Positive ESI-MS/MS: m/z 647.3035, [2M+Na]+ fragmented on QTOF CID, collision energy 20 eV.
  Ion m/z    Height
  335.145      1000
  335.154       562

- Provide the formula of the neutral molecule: C17H20N4O2
